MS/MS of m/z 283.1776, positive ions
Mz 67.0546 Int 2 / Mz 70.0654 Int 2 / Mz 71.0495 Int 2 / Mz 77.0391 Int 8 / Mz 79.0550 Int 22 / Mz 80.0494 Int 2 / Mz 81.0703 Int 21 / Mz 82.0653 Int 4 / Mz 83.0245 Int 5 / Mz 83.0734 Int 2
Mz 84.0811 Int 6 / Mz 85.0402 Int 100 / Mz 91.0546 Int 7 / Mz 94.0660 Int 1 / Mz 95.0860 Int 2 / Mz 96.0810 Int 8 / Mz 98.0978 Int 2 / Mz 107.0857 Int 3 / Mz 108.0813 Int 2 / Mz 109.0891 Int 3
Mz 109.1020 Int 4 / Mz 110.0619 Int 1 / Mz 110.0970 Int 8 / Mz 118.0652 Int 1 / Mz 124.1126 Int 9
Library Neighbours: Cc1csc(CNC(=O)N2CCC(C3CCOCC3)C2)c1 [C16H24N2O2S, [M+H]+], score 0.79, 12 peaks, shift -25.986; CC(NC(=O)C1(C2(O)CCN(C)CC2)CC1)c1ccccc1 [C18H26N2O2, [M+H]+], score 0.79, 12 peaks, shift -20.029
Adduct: [M+H]+
Formula: C13H22N4O3
Precursor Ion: C13H23N4O3+
Smiles: N(Cc1nc(C)no1)C(=O)NCCCC1CCCCO1
Instrument: Bruker timsTOF Pro 2
Collision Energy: 60 eV
Ccs: 165.4
